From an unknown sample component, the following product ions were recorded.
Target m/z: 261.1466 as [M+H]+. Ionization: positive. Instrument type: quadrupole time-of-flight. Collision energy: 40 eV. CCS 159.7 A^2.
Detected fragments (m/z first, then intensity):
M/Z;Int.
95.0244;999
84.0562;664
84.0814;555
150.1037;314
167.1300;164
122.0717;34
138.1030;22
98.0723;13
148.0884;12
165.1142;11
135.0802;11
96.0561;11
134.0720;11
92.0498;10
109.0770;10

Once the [M+H]+ adduct is accounted for, M = 261.1466 - 1.0073 = 260.1393 Da.
13 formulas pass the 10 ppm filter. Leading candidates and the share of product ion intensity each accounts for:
C9H17FN6O2 -1.5 ppm, 100%
C12H16N6O +2.9 ppm, 100%
C10H21N4O2P -3.4 ppm, 100%
Fragment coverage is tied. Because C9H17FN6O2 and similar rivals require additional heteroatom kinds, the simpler C12H16N6O is chosen (+2.9 ppm; RDBE 8).
Given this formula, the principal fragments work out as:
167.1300 C8H15N4+, loss of C4H2N2O
150.1037 C8H12N3+, loss of C4H5N3O
122.0717 C6H8N3+, loss of C6H9N3O
95.0244 C4H3N2O+, loss of C8H14N4
84.0814 C5H10N+, loss of C7H7N5O; tetrahydropyridinium (piperidine type)
84.0562 C3H6N3+, loss of C9H11N3O
Explained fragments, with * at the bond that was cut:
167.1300 *N1CCCCC1c1n[nH]c(C)n1
150.1037 *CCCCC(*)c1n[nH]c(C)n1
122.0717 *CCC(*)c1n[nH]c(C)n1
95.0244 *C(=O)c1cn[nH]c1
Solution: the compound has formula C12H16N6O and SMILES c1(C(=O)N2CCCCC2c2n[nH]c(C)n2)cn[nH]c1.
